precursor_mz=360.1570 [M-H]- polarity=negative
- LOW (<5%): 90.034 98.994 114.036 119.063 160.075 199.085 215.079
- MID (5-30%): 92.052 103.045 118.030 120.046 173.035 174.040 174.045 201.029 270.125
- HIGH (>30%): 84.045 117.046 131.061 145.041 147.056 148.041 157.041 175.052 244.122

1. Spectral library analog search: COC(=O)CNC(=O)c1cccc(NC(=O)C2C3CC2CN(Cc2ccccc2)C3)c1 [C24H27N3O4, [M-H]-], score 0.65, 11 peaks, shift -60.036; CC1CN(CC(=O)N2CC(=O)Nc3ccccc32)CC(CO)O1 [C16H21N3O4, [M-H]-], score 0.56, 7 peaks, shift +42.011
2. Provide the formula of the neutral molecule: C18H23N3O5
3. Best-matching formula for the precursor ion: C18H22N3O5-
4. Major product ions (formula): 175.052 C9H7N2O2-; 147.056 C8H7N2O-; 131.061 C8H7N2-; 117.046 C7H5N2-; 84.045 C4H6NO-
5. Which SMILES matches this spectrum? CCC(C(=O)Nc1cccc(C(=O)NCC(=O)OC)c1)N1CCCC1=O
6. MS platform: Bruker timsTOF Pro 2
7. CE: 60 eV
8. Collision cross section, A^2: 194.2
